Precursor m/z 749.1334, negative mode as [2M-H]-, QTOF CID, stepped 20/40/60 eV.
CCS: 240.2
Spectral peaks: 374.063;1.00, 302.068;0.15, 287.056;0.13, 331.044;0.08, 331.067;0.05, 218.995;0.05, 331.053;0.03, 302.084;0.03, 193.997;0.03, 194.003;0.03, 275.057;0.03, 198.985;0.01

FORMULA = C14H13ClF3N5O2
RDBE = 9
SMILES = O=C(O)C1CCCN1Cc1nnnn1-c1ccc(Cl)cc1C(F)(F)F
NAME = 1-({1-[4-chloro-2-(trifluoromethyl)phenyl]-1H-1,2,3,4-tetrazol-5-yl}methyl)pyrrolidine-2-carboxylic acid
